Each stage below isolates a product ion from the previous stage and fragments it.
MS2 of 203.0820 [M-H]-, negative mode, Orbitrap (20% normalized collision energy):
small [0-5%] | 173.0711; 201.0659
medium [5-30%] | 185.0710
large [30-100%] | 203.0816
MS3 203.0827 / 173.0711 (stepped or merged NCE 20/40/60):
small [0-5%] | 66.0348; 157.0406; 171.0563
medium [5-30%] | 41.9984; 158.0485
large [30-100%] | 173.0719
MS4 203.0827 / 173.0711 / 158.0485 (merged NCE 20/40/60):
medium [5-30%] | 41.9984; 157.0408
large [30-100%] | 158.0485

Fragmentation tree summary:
C11H11N2O2-, minus CH2O gives C10H9N2O-, minus CH3 gives C9H6N2O-
Which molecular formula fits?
C11H12N2O2
How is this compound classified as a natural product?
Alkaloids; Anthranilic acid alkaloids; Quinazoline alkaloids
Which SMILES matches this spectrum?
OCCCc1nc(O)c2ccccc2n1
Proper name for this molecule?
Pegamine
